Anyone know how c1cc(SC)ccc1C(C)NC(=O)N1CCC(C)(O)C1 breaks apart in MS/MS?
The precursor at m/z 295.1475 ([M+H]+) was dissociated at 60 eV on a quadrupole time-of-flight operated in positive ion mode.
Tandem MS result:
70.0648 3
77.0388 17
78.0466 25
82.0651 5
84.0808 17
85.0888 4
91.0544 37
102.0469 4
103.0546 46
104.0623 93
134.0187 3
135.0265 89
136.0344 100
138.0320 7
143.0644 3
151.0579 13
168.0585 4
224.0853 5
238.1011 8
254.1330 4
